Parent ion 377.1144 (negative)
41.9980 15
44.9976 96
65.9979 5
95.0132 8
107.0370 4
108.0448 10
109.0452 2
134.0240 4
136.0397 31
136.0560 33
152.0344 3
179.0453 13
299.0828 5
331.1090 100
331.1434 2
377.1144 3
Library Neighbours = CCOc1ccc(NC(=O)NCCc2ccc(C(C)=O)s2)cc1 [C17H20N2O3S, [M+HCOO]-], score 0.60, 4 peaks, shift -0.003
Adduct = [M+HCOO]-
Candidate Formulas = C12H17F5N2O3 (+0.8 ppm), C17H17FN2O4 (-3.1 ppm), C10H22FN2O7P (+4.0 ppm), C18H21O4P (-4.7 ppm), C13H13FN8O2 (+5.0 ppm); 37 CHNOPSFCl formulas within 5 ppm
Formula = C17H17FN2O4
Precursor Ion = C18H18FN2O6-
Neutral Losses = CH2O2 (formic acid from the adduct) to 331.1090
Diagnostic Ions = 41.9980 = cyanate
Smiles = COC(CNC(=O)Nc1ccc2c(c1)OCO2)c1cccc(F)c1
Instrument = Orbitrap ID-X
Collision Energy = NCE 15/20/60 merged
